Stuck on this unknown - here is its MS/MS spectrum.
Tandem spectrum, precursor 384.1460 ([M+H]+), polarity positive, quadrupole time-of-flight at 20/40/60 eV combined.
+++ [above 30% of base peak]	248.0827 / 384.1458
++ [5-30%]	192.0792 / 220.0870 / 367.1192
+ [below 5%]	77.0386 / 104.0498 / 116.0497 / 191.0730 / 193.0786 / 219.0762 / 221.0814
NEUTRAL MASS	383.1382
FRAGMENTS	367.1192 C22H15N4O2+; 248.0827 C15H10N3O+; 220.0870 C14H10N3+
DIAGNOSTIC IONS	77.0386 = phenyl
FORMULA	C22H17N5O2
GROUPS	amide, benzene ring, pyridine, pyrazole
SMILES	NC(=O)c1ccc(NC(=O)c2cn(-c3ccccc3)nc2-c2cccnc2)cc1
